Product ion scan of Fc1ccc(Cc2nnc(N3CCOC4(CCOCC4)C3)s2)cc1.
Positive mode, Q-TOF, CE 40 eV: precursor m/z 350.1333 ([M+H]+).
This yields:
350.1328|55, 320.1227|25, 256.0727|7, 254.0762|85, 238.0622|7, 236.0657|100, 193.0236|20, 158.0390|7, 109.0456|48, 97.0655|40, 79.0544|8, 69.0705|10
CCS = 184.1
